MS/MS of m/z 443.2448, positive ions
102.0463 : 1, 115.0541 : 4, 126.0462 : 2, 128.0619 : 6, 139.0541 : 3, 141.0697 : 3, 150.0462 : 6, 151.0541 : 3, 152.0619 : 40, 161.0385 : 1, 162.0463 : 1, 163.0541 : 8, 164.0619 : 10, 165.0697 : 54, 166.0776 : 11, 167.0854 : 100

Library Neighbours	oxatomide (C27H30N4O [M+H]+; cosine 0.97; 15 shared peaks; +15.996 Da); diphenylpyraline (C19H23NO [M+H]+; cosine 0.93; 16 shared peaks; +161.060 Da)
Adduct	[M+H]+
Formula	C27H30N4O2
Smiles	n1cnc(C(=O)N2CCN(C(c3ccccc3)c3ccccc3)CC2)cc1C1CCOCC1
Instrument	Orbitrap ID-X, MSn scans merged into one pseudo-MS2
Collision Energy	stepped or merged NCE 15/20/40/60
